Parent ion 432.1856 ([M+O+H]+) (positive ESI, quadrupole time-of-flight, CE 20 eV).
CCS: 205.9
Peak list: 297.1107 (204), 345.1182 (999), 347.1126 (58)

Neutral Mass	415.1820
Formula	C21H23F2N5O2
Fragments	345.1182 C17H15F2N4O2+
Smiles	c1c(OC)cccc1C(CNC(=O)c1ccc2nnc(C(F)F)n2c1)N1CCCC1
